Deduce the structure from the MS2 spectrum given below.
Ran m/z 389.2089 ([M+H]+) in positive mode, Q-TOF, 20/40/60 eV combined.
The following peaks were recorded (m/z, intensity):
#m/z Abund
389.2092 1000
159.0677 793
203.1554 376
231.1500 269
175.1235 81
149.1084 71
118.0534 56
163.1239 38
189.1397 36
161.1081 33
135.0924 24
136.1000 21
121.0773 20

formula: C22H24N6O
smiles: c1ccn2c(-c3noc(C4CCn5c(cnc5C5CCCCC5)C4)n3)cnc2c1
